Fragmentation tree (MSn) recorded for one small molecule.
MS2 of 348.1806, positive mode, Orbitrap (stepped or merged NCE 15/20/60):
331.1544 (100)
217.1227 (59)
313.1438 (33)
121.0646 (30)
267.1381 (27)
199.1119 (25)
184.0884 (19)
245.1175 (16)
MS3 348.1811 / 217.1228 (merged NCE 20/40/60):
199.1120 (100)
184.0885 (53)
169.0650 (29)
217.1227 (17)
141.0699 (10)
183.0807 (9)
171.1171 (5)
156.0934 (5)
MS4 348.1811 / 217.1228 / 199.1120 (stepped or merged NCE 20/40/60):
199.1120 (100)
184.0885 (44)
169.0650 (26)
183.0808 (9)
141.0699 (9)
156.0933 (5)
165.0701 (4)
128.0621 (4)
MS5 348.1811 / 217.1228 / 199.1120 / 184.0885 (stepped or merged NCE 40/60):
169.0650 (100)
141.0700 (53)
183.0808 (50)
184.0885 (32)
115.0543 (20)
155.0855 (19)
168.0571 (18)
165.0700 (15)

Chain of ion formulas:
C19H26NO5+, minus C5H9NO3 gives C14H17O2+, minus H2O gives C14H15O+, minus CH3 gives C13H12O+
ADDUCT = [M+NH4]+
FORMULA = C19H22O5
CLASS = Lipids and lipid-like molecules > Prenol lipids > Terpene lactones
NP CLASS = Terpenoids > Diterpenoids > Colensane and Clerodane diterpenoids
SMILES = CC1=CC(=O)CC2C1(O)CCC(C)C21CC(c2ccoc2)OC1=O
NAME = 5'-(furan-3-yl)-4a-hydroxy-4,7-dimethylspiro[5,6,7,8a-tetrahydro-1H-naphthalene-8,3'-oxolane]-2,2'-dione
REPORTED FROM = Croton schiedeanus
